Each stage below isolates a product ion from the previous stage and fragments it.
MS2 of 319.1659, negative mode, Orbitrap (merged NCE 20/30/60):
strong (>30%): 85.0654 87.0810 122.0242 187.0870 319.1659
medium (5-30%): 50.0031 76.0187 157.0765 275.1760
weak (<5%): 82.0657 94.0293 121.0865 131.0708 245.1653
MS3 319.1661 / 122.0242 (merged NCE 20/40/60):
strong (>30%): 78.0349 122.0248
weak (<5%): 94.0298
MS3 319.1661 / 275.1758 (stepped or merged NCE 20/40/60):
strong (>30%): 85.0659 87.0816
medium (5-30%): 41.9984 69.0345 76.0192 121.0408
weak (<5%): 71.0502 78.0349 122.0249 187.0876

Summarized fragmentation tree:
C17H23N2O4-, minus C11H19NO2 gives C6H4NO2-
C17H23N2O4-, minus CO2 gives C16H23N2O2-
ADDUCT: [M-H]-
FORMULA: C17H24N2O4
SMILES: CC(C)CCOC1CCN(C(=O)c2ccc(C(=O)O)cn2)CC1
